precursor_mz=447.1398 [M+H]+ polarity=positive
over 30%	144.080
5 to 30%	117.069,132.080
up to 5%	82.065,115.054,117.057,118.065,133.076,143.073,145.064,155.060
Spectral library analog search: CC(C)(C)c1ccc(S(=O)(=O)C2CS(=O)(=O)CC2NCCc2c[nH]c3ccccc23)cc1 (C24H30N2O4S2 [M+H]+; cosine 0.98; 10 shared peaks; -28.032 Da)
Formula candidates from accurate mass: C22H26N2O4S2 (-2.0 ppm), C15H23N6O8P (+2.3 ppm), C22H24ClFN4OS (-4.1 ppm); 147 CHNOPSFCl formulas within 5 ppm
Top-ranked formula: C22H26N2O4S2
Q: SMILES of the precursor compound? CCc1ccc(S(=O)(=O)C2CS(=O)(=O)CC2NCCc2c[nH]c3ccccc23)cc1
Which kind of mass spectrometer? Orbitrap ID-X
CE: 60% (normalized)
